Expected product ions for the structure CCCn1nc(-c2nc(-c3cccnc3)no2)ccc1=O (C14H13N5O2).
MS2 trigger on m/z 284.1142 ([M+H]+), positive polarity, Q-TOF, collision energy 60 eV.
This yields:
strong (>30%): 105.045 121.040
medium (5-30%): 78.034 79.042 120.056
weak (<5%): 93.045 103.029 172.051 227.056
CCS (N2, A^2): 176.2
